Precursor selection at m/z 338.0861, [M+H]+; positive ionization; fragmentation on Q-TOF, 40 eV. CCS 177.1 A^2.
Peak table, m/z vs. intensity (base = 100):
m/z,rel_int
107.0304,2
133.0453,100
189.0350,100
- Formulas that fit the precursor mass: C16H16FNO4S (+1.2 ppm), C19H15NO3S (+4.6 ppm), C13H16N5O2PS (+7.7 ppm); 82 CHNOPSFCl formulas within 10 ppm
- Determine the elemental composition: C16H16FNO4S
- Formula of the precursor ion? C16H17FNO4S+
- SMILES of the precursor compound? CC1CN(C(=O)c2ccc(-c3ccccc3F)o2)CCS1(=O)=O
- Record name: 4-[5-(2-fluorophenyl)furan-2-carbonyl]-2-methyl-1lambda6-thiomorpholine-1,1-dione
